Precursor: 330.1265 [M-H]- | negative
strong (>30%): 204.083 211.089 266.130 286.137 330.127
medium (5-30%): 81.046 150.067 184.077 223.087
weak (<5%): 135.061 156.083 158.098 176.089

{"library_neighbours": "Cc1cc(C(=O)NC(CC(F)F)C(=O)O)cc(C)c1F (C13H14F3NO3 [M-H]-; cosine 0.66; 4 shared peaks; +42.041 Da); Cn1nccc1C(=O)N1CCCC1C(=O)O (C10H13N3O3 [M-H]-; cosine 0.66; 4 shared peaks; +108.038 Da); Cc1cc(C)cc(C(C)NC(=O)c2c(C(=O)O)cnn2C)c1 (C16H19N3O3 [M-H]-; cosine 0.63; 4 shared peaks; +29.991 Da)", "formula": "C17H18FN3O3", "fragments": "286.137 C16H17FN3O-, 266.130 C16H16N3O-, 204.083 C12H11FNO-", "smiles": "Cn1ncc(C(=O)O)c1C(=O)N1CCC(c2ccccc2F)CC1", "instrument": "Bruker timsTOF Pro 2", "collision_energy": "20 eV", "ccs": "178.6"}
